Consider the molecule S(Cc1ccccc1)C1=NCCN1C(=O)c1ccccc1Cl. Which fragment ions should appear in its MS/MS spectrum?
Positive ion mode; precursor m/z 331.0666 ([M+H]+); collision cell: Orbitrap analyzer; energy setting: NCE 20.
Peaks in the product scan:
MZ	91.0539	138.9942	331.0663	182.0364	229.0412	170.0267
Abund	1.00	0.81	0.73	0.14	0.06	0.03
assignment	C7H7+	C7H4ClO+	C17H16ClN2OS+	C9H9ClNO+	-	-
